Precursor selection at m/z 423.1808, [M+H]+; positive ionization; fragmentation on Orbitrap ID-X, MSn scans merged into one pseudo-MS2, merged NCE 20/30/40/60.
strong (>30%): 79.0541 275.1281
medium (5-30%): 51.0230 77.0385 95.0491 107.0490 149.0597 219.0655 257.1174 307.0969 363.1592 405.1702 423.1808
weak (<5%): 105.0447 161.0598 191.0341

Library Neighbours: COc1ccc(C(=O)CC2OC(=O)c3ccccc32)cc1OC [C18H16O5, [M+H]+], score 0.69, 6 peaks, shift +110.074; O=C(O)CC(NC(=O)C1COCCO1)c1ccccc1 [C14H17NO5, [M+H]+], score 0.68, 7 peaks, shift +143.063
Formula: C25H26O6
Neutral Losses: H2O (water) to 405.1702; C2H4O2 (acetic acid) to 363.1592
Diagnostic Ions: 77.0385 = phenyl
Class: Benzopyrans / 1-benzopyrans
Np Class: Shikimates and Phenylpropanoids / Coumarins / Pyranocoumarins
Name: 3-[(7S,8S)-5-hydroxy-2,2,7,8-tetramethyl-6-oxo-7,8-dihydropyrano[3,2-g]chromen-10-yl]-3-phenylpropanoic acid
Smiles: CC1Oc2c(c(O)c3c(c2C(CC(=O)O)c2ccccc2)OC(C)(C)C=C3)C(=O)C1C
